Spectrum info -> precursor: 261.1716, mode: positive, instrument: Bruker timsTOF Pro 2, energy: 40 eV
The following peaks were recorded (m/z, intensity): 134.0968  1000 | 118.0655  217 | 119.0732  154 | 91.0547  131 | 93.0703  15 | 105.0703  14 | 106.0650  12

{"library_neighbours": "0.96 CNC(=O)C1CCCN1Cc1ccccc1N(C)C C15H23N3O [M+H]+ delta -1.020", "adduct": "[M+H]+", "neutral_mass": "260.1637", "formula": "C14H20N4O", "diagnostic_ions": "91.0547 = benzyl/tropylium", "smiles": "Cc1nnc(CN(C)Cc2ccccc2N(C)C)o1"}
